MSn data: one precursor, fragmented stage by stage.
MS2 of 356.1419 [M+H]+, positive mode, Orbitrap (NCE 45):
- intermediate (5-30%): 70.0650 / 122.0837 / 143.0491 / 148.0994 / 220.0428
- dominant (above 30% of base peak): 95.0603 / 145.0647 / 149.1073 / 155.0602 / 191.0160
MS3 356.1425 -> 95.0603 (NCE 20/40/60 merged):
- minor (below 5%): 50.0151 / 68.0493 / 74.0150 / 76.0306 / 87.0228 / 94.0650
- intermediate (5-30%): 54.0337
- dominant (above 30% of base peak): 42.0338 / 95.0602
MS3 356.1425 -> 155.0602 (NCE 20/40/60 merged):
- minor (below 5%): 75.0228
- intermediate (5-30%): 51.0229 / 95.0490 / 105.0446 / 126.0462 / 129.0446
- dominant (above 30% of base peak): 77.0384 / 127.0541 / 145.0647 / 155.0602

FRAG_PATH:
C19H22N3O2S+ -(C14H15NO2S)-> C5H7N2+
Elemental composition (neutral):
C19H21N3O2S
Molecular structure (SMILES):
n1(C)cc(C2CCCN(S(=O)(=O)c3cccc4ccccc34)C2)cn1
